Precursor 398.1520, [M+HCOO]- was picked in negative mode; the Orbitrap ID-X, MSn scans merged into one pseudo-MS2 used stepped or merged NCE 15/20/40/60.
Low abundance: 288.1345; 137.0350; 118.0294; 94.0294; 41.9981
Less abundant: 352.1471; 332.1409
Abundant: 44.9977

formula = C17H21F2N3O3
fragments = 352.1471 C17H20F2N3O3-, 332.1409 C17H19FN3O3-
neutral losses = CH2O2 (formic acid from the adduct) to 352.1471
smiles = O=C(NC1CC1)C1CCCN(C(=O)c2cccc(OCC(F)F)n2)C1
